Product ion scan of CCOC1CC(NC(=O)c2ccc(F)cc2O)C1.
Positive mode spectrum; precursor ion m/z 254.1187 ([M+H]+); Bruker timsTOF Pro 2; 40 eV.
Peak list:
70.066=4 | 83.030=12 | 99.081=2 | 111.025=14 | 139.020=100
